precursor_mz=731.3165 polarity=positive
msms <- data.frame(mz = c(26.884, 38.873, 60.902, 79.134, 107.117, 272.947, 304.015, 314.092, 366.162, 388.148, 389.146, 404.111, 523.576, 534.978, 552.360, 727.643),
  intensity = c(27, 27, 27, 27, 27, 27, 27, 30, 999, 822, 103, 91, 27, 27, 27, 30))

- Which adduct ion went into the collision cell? [2M+H]+
- Molecular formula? C21H20FN3O2
- Canonical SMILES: O=C(Cc1n[nH]c(=O)c2ccccc12)N1CCCC1Cc1cccc(F)c1
- Which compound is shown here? 4-(2-{2-[(3-fluorophenyl)methyl]pyrrolidin-1-yl}-2-oxoethyl)-1,2-dihydrophthalazin-1-one
- Instrument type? Bruker timsTOF Pro 2
- Energy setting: 20 eV
- Collision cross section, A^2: 244.9
